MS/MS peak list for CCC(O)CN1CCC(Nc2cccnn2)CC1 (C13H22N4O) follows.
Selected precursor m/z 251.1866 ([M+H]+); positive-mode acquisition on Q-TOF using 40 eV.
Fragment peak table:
73.065 (Intensität 17) = C4H9O+ / 82.066 (Intensität 11) = C5H8N+ / 84.081 (Intensität 80) = C5H10N+ / 86.097 (Intensität 27) = C5H12N+ / 98.097 (Intensität 71) = C6H12N+ / 102.092 (Intensität 14) = C5H12NO+ / 108.056 (Intensität 22) = C5H6N3+ / 114.092 (Intensität 14) = C6H12NO+ / 134.072 (Intensität 15) = C7H8N3+ / 154.123 (Intensität 27) = C9H16NO+ / 156.139 (Intensität 100) = C9H18NO+ / 162.103 (Intensität 32) = C9H12N3+
CCS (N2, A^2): 154.5
